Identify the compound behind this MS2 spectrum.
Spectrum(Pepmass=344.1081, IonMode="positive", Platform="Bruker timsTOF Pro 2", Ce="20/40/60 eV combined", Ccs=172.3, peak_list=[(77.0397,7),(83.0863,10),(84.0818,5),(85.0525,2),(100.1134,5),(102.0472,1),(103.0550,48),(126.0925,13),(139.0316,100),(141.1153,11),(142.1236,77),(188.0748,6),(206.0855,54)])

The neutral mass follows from [M+H]+ as 344.1081 - 1.0073 = 343.1008 Da.
Taking C16H22ClNO3S from the 75 candidates at 10 ppm (-0.2 ppm error, RDBE 6).
My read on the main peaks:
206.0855 C8H16NO3S+, loss of C8H7Cl
142.1236 C8H16NO+, loss of C8H7ClO2S
141.1153 C8H15NO+, loss of C8H8ClO2S
139.0316 C8H8Cl+, loss of C8H15NO3S
126.0925 C7H12NO+, loss of C9H11ClO2S
103.0550 C8H7+, loss of C8H16ClNO3S
83.0863 C6H11+, loss of C10H12ClNO3S
Annotation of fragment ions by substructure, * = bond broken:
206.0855 *S(=O)(=O)CC(=O)N1CCCC1(C)C
142.1236 *CC(=O)N1CCCC1(C)C
141.1153 *CC(=O)N1CCCC1(C)C
139.0316 *C(C)c1ccc(Cl)cc1
The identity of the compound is CC1(C)CCCN1C(=O)CS(=O)(=O)C(C)c1ccc(Cl)cc1, formula C16H22ClNO3S.
